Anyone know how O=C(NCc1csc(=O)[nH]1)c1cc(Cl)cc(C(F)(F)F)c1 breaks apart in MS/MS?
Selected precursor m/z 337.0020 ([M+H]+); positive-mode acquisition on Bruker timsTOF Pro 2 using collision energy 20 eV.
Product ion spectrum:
strong (>30%): 114.0010 224.0092 337.0024
medium (5-30%): 206.9825
weak (<5%): 70.0286 102.0006 277.0354
Collision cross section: 176.5
